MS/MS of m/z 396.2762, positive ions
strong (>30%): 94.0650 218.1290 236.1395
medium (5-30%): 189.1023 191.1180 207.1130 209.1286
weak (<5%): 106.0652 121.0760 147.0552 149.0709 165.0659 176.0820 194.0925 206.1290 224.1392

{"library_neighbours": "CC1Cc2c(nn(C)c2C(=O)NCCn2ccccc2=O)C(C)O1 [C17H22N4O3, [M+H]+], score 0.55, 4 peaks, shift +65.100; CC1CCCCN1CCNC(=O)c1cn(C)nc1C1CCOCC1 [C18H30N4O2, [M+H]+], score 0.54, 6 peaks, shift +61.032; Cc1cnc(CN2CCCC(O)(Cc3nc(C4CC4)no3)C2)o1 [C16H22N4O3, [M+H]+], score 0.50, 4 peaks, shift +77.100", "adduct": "[M+H]+", "neutral_mass": "395.2685", "candidate_formulas": "C23H33N5O (+1.0 ppm), C15H37N7O3S (+2.7 ppm), C21H38N3O2P (-3.1 ppm), C18H33F4N5 (+4.3 ppm); 14 CHNOPSFCl formulas within 5 ppm", "formula": "C23H33N5O", "rdbe": "10", "smiles": "CCCn1nc(C(=O)N2CCCCC2)c2c1CCC(NCCc1ccncc1)C2", "instrument": "Orbitrap ID-X", "collision_energy": "NCE 60"}
